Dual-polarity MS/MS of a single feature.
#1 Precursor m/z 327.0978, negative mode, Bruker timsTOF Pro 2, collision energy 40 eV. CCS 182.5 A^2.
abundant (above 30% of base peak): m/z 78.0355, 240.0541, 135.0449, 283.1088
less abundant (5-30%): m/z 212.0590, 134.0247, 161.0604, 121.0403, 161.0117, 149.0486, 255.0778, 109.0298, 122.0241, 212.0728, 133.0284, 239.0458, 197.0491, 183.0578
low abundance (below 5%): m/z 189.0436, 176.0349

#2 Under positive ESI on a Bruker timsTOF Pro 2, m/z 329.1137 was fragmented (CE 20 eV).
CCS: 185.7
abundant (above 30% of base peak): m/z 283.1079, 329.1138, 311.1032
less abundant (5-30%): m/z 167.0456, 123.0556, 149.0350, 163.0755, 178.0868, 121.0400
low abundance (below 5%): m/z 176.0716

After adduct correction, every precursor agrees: 328.1051 from 327.0978 as [M-H]-; 328.1064 from 329.1137 as [M+H]+.
formula	C17H16N2O5
fragments	from the [M-H]- precursor, 283.1088 C16H15N2O3-, 240.0541 C13H8N2O3-, 135.0449 C8H7O2-, 134.0247 C7H4NO2-, 78.0355 C5H4N-
smiles	c1cc(C(C)NC(=O)c2ccc(C(=O)O)nc2)cc2c1OCCO2
